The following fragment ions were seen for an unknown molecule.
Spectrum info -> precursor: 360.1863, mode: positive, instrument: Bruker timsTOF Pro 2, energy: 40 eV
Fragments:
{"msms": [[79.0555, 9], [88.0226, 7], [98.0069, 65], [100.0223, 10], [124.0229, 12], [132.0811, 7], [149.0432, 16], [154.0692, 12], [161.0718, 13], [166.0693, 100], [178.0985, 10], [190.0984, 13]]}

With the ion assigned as [M+H]+, the free molecule has mass 360.1863 - 1.0073 = 359.1790.
Taking C18H25N5OS from the 49 candidates at 10 ppm (+2.9 ppm error, RDBE 9).
So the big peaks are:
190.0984 C10H12N3O+, loss of C8H14N2S
178.0985 C9H12N3O+, loss of C9H14N2S
166.0693 C9H12NS+, loss of C9H14N4O
161.0718 C9H9N2O+, loss of C9H17N3S
154.0692 C8H12NS+, loss of C10H14N4O
149.0432 C9H9S+, loss of C9H17N5O
124.0229 C6H6NS+, loss of C12H20N4O
100.0223 C4H6NS+, loss of C14H20N4O
98.0069 C4H4NS+, loss of C14H22N4O
Formula C18H25N5OS - structure NC(=O)c1cnn2c1CC(CNCc1cnc(C3CCCC3)s1)CC2.
Stereochemistry: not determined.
